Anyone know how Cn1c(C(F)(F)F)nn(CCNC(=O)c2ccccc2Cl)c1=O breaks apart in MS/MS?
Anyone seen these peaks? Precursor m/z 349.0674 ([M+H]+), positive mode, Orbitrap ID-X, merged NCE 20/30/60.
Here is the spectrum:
129.010 <4> 138.994 <100> [C7H4ClO+] 139.005 <13> 182.037 <2> [C9H9ClNO+] 194.053 <15> [C6H7F3N3O+] 331.057 <3> [C13H11ClF3N4O+] 349.067 <15> [C13H13ClF3N4O2+]
